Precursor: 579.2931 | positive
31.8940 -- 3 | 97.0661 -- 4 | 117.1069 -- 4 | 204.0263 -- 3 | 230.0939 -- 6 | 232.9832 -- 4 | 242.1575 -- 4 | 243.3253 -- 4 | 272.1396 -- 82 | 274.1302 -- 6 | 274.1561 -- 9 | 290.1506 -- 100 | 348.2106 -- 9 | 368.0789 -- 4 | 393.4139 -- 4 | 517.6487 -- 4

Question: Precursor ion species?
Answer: [2M+H]+
Question: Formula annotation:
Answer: C15H19N3O3
Question: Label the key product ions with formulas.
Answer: 290.1506 C15H20N3O3+, 272.1396 C15H18N3O2+, 230.0939 C12H12N3O2+
Question: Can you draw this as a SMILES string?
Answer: NC12CCC1CN(C(=O)c1coc3c1C(=O)NCCC3)C2
Question: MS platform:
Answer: Bruker timsTOF Pro 2
Question: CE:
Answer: 40 eV
Question: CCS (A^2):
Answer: 288.1
